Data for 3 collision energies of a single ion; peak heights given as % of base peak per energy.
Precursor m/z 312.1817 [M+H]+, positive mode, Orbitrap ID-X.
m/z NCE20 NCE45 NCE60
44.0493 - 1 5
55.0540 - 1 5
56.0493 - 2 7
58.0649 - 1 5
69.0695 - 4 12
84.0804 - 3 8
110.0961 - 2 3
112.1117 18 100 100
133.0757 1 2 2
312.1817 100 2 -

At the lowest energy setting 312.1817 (C17H22N5O+) is the base peak; at the highest, 112.1117 (C7H14N+) is.
Molecular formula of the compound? C17H21N5O. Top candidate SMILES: Cc1nc(-c2nn(CCN3CCCCC3)c3ccccc23)no1. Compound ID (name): 3-(5-METHYL-1,2,4-OXADIAZOL-3-YL)-1-[2-(PIPERIDIN-1-YL)ETHYL]-1H-INDAZOLE.
